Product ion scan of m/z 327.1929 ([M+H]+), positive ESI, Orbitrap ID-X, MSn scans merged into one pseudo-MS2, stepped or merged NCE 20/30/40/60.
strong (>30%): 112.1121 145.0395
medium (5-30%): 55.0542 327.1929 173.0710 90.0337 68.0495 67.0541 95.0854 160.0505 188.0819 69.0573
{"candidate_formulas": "C17H22N6O (+0.4 ppm), C14H31O6P (-0.6 ppm), C14H31FN2OS2 (-1.7 ppm), C16H26F4O2 (-3.9 ppm); 17 CHNOPSFCl formulas within 5 ppm", "formula": "C17H22N6O", "fragments": "173.0710 C10H9N2O+, 145.0395 C8H5N2O+, 112.1121 C7H14N+, 95.0854 C7H11+, 90.0337 C6H4N+, 68.0495 C4H6N+, 67.0541 C5H7+, 55.0542 C4H7+", "smiles": "CCn1nnnc1-c1cccc(NC(=O)N2CCC(C3CC3)C2)c1"}
